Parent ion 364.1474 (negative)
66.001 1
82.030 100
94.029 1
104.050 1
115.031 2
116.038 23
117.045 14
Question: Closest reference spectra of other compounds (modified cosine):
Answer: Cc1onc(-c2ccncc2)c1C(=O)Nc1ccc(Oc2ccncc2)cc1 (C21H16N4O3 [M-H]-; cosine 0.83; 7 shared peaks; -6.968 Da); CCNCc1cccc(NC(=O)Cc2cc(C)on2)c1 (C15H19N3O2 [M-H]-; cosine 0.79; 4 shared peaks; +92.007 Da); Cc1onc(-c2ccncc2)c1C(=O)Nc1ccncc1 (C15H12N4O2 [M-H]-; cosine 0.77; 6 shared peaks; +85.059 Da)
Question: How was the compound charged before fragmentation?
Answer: [M-H]-
Question: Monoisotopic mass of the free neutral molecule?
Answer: 365.1540
Question: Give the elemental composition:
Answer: C21H20FN3O2
Question: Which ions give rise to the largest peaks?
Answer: 117.045 C7H5N2-; 116.038 C7H4N2-; 82.030 C4H4NO-
Question: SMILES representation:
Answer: C1CC1(CNC(=O)c1c(-c2cccnc2)noc1C)Cc1ccc(F)cc1
Question: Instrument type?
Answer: Bruker timsTOF Pro 2
Question: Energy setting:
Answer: 60 eV
Question: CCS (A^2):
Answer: 187.8
